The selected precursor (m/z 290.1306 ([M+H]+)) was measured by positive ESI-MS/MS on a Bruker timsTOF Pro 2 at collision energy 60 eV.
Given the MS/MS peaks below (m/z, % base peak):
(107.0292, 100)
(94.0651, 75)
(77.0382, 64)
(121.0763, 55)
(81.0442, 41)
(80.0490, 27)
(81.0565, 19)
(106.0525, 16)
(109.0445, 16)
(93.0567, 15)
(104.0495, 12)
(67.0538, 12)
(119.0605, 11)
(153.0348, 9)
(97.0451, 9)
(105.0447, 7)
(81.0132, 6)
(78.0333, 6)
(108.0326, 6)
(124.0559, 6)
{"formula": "C15H16FN3O2", "groups": "amide, alcohol, benzene ring, pyrazole, aryl fluoride", "smiles": "O=C(NC1CCc2[nH]ncc2C1)c1ccc(CO)c(F)c1"}
